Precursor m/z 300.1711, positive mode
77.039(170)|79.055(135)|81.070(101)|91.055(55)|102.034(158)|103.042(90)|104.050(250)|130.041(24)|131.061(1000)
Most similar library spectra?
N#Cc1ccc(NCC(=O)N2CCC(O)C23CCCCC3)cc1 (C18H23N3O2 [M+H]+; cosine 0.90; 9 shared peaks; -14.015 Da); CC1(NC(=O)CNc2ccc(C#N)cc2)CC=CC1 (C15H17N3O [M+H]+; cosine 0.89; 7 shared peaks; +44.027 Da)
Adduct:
[M+H]+
Exact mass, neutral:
299.1634
Identify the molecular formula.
C17H21N3O2
Peak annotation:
131.061 C8H7N2+, 104.050 C7H6N+, 77.039 C6H5+
Do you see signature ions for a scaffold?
77.039 = phenyl
Functional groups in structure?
amide, aniline nitrogen, nitrile, benzene ring
Structure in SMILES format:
C=CCC1(NC(=O)CNc2ccc(C#N)cc2)CCOCC1
Name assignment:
2-[(4-cyanophenyl)amino]-N-[4-(prop-2-en-1-yl)oxan-4-yl]acetamide
Instrument:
Bruker timsTOF Pro 2
Energy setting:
60 eV
CCS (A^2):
173.7
